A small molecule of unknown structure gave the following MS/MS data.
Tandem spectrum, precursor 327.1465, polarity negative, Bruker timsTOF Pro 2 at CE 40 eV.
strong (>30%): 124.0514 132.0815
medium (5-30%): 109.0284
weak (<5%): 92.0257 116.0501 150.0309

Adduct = [M-H]-
Formula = C17H20N4O3
Smiles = COc1nccc(NC(=O)N2CC(C)OC(c3ccccc3)C2)n1
Name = N-(2-methoxypyrimidin-4-yl)-2-methyl-6-phenylmorpholine-4-carboxamide
